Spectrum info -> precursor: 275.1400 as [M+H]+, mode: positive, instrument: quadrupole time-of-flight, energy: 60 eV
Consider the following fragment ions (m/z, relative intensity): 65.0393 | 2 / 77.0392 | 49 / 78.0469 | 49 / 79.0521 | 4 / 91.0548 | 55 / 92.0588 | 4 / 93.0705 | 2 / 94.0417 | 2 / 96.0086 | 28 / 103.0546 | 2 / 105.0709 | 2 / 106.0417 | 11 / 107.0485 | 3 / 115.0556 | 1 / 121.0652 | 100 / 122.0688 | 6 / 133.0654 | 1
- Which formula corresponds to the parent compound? C15H18N2O3
- Give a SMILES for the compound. O=C(NCC(C)Cc1ccc(OC)cc1)c1ccon1
